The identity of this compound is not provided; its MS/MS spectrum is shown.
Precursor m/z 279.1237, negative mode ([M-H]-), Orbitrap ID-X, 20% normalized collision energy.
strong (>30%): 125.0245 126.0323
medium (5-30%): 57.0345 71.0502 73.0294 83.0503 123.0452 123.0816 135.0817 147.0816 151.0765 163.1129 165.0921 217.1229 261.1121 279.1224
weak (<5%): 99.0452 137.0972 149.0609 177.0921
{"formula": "C15H20O5", "groups": "lactone, alcohol, epoxide", "smiles": "CC1=C2CC3OC3(C)CCC3OC3(C)CC2(O)OC1=O"}
